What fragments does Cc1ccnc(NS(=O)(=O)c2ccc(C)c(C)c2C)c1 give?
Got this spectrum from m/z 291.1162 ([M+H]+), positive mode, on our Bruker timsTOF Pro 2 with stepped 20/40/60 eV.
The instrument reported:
```
291.1171,1.00;
119.0866,0.41;
108.0692,0.27;
80.0508,0.18;
225.1396,0.14;
91.0555,0.14;
81.0584,0.10;
183.0483,0.06;
171.0230,0.05;
209.1078,0.04;
210.1156,0.04;
103.0556,0.03;
117.0706,0.03;
104.0630,0.03;
107.0612,0.03;
224.1315,0.02
```
